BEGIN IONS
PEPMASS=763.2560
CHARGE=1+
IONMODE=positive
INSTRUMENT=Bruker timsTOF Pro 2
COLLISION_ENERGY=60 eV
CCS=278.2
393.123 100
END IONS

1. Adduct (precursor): [2M+Na]+
2. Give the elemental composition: C20H19FN2O4
3. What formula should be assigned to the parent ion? C40H38F2N4NaO8+
4. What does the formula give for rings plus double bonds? 12
